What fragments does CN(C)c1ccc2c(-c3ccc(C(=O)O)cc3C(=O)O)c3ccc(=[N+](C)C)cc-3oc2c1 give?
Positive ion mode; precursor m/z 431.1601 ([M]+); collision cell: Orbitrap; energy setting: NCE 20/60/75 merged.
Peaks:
342.1126=2% [C22H16NO3+]
371.1390=5% [C23H19N2O3+]
387.1100=7% [C23H17NO5+]
387.1705=2% [C24H23N2O3+]
388.1180=3% [C23H18NO5+]
399.0978=4%
415.1295=65% [C24H19N2O5+]
416.1356=2% [C24H20N2O5+]
431.1606=100% [C25H23N2O5+]
